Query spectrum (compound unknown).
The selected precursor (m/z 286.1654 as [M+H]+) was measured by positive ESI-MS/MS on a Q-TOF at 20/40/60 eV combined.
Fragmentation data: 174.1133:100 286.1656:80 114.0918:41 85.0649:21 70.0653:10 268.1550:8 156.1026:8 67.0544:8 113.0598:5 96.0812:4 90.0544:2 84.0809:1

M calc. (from [M+H]+): 286.1654 - 1.0073 = 285.1581 Da
Mass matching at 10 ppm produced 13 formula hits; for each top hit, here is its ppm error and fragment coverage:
C14H23NO5 +1.8 ppm, 100%
C15H19N5O -2.9 ppm, 46%
C8H24N5O4P +5.4 ppm, 88%
C12H20FN5O2 -6.9 ppm, 48%
C13H24N3O2P -8.7 ppm, 48%
Note: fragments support C14H23NO5 best. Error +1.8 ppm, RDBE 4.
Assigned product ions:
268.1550 C14H22NO4+, loss of water (H2O)
174.1133 C8H16NO3+, loss of C6H8O2
114.0918 C6H12NO+, loss of C8H12O4
85.0649 C5H9O+, loss of C9H15NO4
70.0653 C4H8N+, loss of C10H16O5
Assign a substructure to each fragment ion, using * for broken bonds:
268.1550 *C(=O)CCN(CC1CCCO1)C(=O)C1CCCOC1
174.1133 *N(CCC(=O)O)CC1CCCO1
114.0918 *CN(*)CC1CCCO1
Annotation: O=C(O)CCN(CC1CCCO1)C(=O)C1CCCOC1, C14H23NO5
